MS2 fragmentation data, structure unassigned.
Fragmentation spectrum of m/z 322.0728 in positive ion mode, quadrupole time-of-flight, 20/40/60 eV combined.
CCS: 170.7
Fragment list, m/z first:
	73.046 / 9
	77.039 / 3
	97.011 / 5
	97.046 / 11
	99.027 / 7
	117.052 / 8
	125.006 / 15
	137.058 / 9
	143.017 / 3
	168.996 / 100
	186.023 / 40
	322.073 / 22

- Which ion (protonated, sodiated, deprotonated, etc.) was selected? [M+H]+
- Neutral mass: 321.0646
- Annotated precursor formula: C13H15F3NO3S+
- Main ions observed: 186.023 C7H8NO3S+; 168.996 C7H5O3S+; 137.058 C6H8F3+; 125.006 C6H5OS+; 117.052 C6H7F2+
- Note: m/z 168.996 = C7H5O3S+
- Which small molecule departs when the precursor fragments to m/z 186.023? C6H7F3
- What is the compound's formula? C13H14F3NO3S
- Rings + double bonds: 6
- Contained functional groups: carboxylic acid; amide; thiophene; trifluoromethyl
- Structure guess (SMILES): Cc1cc(C(=O)NC(CC(F)(F)F)C2CC2)sc1C(=O)O
